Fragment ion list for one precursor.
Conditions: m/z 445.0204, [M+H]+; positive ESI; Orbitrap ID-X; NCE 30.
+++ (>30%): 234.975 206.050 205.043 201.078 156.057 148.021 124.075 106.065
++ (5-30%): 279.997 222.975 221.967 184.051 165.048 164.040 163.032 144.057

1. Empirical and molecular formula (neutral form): C20H17BrN2O3S
2. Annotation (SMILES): O=C(COc1ccc2ccccc2c1Br)NC(=S)Nc1cccc(CO)c1
